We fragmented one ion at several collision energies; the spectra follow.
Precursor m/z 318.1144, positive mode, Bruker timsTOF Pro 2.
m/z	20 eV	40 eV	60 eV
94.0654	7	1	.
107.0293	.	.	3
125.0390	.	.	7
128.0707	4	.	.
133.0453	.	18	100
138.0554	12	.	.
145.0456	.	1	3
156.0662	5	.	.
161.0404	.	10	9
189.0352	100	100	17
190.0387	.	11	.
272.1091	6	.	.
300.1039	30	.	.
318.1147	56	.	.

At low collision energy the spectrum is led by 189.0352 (C11H6FO2+); at high energy, 133.0453 (C9H6F+) takes over.
What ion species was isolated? [M+H]+. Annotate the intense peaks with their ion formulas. 300.1039 C17H15FNO3+, 189.0352 C11H6FO2+, 161.0404 C10H6FO+, 138.0554 C7H8NO2+, 133.0453 C9H6F+. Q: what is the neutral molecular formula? C17H16FNO4. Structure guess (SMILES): O=C(O)C1CCCN(C(=O)c2occc2-c2ccc(F)cc2)C1.
